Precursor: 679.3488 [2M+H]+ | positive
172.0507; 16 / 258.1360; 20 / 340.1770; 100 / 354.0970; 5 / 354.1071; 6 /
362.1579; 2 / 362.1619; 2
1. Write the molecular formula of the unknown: C18H21N5O2
2. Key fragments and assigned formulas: 340.1770 C18H22N5O2+; 258.1360 C13H16N5O+; 172.0507 C9H6N3O+
3. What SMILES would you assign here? CC1CC1C(=O)NC1CCN(C(=O)c2ccc(-c3ncn[nH]3)cc2)C1
4. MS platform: Bruker timsTOF Pro 2
5. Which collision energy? 40 eV
6. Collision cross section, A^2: 259.9
